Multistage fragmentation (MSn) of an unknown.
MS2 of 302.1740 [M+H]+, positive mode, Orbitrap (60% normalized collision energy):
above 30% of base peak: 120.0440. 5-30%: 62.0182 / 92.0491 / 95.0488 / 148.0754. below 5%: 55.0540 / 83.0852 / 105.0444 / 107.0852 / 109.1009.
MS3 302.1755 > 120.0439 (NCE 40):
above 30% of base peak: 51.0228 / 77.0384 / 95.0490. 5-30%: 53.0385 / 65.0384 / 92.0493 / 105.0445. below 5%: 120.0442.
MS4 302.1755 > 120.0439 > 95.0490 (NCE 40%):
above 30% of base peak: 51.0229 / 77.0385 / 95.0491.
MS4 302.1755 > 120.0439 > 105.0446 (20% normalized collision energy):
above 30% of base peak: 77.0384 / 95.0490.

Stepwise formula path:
C18H24NO3+ -(C11H18O2)-> C7H6NO+
Which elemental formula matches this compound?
C18H23NO3
Molecular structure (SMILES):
C1CC2(C)C(=O)OC1(C(=O)N(CC)c1ccccc1)C2(C)C
